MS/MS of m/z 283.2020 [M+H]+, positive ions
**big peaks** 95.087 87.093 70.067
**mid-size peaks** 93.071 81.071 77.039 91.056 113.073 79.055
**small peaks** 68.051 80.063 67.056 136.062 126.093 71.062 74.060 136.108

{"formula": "C15H26N2O3", "smiles": "CCC(=O)N1CCC(NC(=O)CC2(O)CCCCC2)C1", "name": "2-(1-hydroxycyclohexyl)-N-(1-propanoylpyrrolidin-3-yl)acetamide", "instrument": "Bruker timsTOF Pro 2", "collision_energy": "60 eV", "ccs": "170.1"}
